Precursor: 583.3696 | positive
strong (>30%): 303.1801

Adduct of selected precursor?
[2M+Na]+
Molecular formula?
C14H24N4O2
Peak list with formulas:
303.1801 C14H24N4NaO2+
Equivalents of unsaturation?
5
Instrument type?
Bruker timsTOF Pro 2
Collision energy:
40 eV
CCS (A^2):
249.3
